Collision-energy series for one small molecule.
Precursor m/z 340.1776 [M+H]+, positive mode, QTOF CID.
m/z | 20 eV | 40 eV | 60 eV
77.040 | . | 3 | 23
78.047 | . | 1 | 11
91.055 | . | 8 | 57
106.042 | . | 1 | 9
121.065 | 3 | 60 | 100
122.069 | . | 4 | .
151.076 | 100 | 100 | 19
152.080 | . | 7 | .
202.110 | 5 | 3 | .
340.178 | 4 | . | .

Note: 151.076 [C9H11O2+] is the top peak at low CE, replaced by 121.065 [C8H9O+] once the energy is high.
Formula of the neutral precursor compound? C18H21N5O2
Q: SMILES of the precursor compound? COc1ccc(CN(c2ncnc3c2cnn3C)C2CC2)c(OC)c1
